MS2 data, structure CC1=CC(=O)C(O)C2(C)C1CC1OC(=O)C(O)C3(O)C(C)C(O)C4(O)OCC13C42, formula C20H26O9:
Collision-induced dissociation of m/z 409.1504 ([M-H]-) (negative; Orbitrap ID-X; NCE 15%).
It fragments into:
277.1069;19 C15H17O5-
289.1435;75 C17H21O4-
317.1382;100 C18H21O5-
361.1282;61 C19H21O7-
365.1595;6 C19H25O7-
391.1391;36 C20H23O8-
409.1494;17 C20H25O9-
